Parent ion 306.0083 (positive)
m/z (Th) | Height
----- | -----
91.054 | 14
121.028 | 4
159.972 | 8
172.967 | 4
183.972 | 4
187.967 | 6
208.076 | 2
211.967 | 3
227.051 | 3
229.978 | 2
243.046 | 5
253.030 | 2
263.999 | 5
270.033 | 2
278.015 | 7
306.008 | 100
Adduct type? [M+H]+. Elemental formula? C15H9Cl2NO2. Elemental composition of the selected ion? C15H10Cl2NO2+. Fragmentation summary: 278.015 C14H10Cl2NO+; 243.046 C14H10ClNO+; 227.051 C14H10ClN+; 159.972 C6H4Cl2N+. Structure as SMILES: c12ccccc1oc(=O)cc2Nc1cc(Cl)cc(Cl)c1. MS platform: Orbitrap ID-X. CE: stepped or merged NCE 20/60.
